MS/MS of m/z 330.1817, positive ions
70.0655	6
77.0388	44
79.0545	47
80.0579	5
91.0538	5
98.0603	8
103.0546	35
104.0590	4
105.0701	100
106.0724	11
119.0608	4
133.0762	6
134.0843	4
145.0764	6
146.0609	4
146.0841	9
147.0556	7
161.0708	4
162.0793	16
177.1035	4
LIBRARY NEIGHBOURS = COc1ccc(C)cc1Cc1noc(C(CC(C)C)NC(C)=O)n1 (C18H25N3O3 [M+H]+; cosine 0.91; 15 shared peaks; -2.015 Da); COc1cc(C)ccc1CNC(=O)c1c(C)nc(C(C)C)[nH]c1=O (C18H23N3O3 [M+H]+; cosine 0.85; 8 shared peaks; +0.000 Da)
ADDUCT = [M+H]+
FORMULA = C18H23N3O3
DIAGNOSTIC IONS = 91.0538 = benzyl/tropylium, 77.0388 = phenyl, 70.0655 = pyrrolinium (proline/pyrrolidine immonium)
SMILES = CCC(=O)N1CCC(c2nc(Cc3cc(C)ccc3OC)no2)C1
INSTRUMENT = Bruker timsTOF Pro 2
COLLISION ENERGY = 60 eV
CCS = 171.6
